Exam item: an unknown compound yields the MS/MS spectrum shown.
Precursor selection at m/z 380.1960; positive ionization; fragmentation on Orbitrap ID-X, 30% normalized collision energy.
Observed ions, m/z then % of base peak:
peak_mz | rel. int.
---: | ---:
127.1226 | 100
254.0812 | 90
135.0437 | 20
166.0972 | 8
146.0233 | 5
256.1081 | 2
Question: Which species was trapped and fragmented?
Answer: [M+H]+
Question: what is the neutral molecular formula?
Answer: C22H25N3O3
Question: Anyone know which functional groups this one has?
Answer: amide; methoxy; tertiary amine; benzene ring; piperazine; pyrrolidine
Question: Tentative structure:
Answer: COc1ccc(C(=O)Nc2ccccc2C(=O)N2CCN3CCCC3C2)cc1
